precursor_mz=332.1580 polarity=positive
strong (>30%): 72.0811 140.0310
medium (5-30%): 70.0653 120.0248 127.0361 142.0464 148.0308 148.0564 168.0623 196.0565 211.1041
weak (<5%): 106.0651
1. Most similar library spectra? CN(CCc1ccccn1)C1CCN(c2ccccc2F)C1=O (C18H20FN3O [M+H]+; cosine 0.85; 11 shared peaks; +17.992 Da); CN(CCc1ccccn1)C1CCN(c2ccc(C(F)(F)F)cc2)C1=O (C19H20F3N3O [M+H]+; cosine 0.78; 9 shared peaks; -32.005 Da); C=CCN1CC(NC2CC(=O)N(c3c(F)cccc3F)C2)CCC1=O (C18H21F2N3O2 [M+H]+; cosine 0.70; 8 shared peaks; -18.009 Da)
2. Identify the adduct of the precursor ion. [M+H]+
3. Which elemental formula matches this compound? C18H19F2N3O
4. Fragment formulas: 142.0464 C7H6F2N+; 140.0310 C7H4F2N+; 120.0248 C7H3FN+; 72.0811 C4H10N+; 70.0653 C4H8N+
5. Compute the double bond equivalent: 10
6. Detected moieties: lactam; tertiary amine; benzene ring; pyridine; aryl fluoride
7. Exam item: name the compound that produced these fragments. 1-(2,6-difluorophenyl)-3-{methyl[2-(pyridin-2-yl)ethyl]amino}pyrrolidin-2-one
8. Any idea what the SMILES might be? CN(CCc1ccccn1)C1CCN(c2c(F)cccc2F)C1=O
9. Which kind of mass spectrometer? Bruker timsTOF Pro 2
10. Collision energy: 60 eV
11. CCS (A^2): 172.8
